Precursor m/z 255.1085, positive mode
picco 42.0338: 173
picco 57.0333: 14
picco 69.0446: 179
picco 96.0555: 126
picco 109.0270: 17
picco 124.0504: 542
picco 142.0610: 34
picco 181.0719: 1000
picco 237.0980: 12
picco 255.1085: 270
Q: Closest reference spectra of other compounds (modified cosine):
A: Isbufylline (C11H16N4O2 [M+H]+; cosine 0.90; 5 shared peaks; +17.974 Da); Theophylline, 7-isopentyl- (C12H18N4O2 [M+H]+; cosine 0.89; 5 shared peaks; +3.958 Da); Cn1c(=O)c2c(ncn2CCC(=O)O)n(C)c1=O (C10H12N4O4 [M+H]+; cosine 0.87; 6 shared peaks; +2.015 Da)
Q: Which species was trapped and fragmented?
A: [M+H]+
Q: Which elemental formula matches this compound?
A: C10H14N4O4
Q: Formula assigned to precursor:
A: C10H15N4O4+
Q: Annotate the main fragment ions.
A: 181.0719 C7H9N4O2+
Q: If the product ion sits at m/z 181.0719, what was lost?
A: C3H6O2
Q: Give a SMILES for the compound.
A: Cn1c(=O)c2c(ncn2CC(O)CO)n(C)c1=O
Q: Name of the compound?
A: dyphylline
Q: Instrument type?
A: Orbitrap ID-X, MSn scans merged into one pseudo-MS2
Q: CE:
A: NCE 20/30/40/60 merged
